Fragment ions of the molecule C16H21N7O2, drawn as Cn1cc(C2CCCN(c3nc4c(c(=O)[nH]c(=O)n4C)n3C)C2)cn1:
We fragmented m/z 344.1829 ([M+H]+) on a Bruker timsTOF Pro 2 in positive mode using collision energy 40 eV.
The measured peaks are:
83.0613 (32), 95.0610 (43), 111.0563 (13), 149.1077 (37), 165.0774 (21), 191.1295 (58), 196.0840 (11), 208.0837 (100), 234.0991 (11), 273.1815 (20), 301.1787 (17), 344.1837 (16)
